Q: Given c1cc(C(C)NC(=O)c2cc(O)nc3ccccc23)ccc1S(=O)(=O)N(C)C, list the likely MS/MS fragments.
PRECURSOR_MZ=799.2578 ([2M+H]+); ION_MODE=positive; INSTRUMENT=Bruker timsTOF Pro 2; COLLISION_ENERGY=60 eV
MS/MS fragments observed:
- + [<5%]: 167.0163 [C8H7O2S+],172.0405 [C10H6NO2+],266.0812,274.0864 [C18H12NO2+],307.1079
- ++ [5-30%]: 291.1134 [C18H15N2O2+]
- +++ [>30%]: 148.1131,189.0669 [C10H9N2O2+],212.0746 [C10H14NO2S+]
